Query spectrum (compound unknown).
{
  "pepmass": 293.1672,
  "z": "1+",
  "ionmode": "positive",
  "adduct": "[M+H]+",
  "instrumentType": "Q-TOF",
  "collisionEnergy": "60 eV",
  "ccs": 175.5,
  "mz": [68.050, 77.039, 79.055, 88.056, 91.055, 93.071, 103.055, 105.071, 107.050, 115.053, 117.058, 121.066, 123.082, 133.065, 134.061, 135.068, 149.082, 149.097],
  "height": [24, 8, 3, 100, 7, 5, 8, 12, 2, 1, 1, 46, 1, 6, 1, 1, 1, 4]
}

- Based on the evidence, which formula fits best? C16H21FN2O2
- Which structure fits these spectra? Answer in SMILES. CCOc1ccc2c(c1)CN(C(=O)C1CC(F)CN1)CC2
